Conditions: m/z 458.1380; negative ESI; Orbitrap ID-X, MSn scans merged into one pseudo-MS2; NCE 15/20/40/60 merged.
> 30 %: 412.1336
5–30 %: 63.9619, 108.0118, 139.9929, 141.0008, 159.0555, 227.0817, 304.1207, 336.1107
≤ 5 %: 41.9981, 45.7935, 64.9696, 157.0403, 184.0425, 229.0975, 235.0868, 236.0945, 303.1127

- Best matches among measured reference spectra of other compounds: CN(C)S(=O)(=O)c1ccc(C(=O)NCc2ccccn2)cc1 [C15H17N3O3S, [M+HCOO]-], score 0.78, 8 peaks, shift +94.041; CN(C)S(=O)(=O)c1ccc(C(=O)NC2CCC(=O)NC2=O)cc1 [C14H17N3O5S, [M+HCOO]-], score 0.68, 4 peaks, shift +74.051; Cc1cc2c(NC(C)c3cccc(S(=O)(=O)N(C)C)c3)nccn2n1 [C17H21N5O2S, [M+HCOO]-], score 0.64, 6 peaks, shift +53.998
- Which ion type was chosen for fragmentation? [M+HCOO]-
- Possible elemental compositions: C19H25FNO6P (-1.3 ppm), C11H27ClF2N5O5P (-2.0 ppm), C12H27Cl2F2N5O4 (-2.5 ppm), C21H23N3O4S (-2.7 ppm); 84 CHNOPSFCl formulas within 5 ppm
- What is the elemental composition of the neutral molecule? C21H23N3O4S
- What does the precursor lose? CH2O2 (formic acid from the adduct) to 412.1336
- What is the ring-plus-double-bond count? 12
- functional_groups: amide, sulfonamide, benzene ring
- Compound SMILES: CN(C)S(=O)(=O)c1ccc(C(=O)Nc2ccc3c(c2)N(C(=O)C2CC2)CC3)cc1
